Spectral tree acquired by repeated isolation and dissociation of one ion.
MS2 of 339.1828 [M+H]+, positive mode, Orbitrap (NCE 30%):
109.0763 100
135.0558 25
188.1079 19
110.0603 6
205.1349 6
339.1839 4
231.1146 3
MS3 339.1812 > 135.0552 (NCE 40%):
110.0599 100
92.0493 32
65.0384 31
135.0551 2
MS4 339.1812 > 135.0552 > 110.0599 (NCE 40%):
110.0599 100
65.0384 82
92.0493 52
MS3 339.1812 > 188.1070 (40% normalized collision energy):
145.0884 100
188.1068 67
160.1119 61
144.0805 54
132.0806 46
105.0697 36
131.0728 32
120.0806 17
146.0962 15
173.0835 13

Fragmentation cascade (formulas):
C19H23N4O2+ -(C12H16N2O)-> C7H7N2O+
C19H23N4O2+ -(C7H9N3O)-> C12H14NO+
formula: C19H22N4O2
smiles: Cc1ccc(N2CC(NC(=O)NCc3ccccn3)CC2=O)cc1C
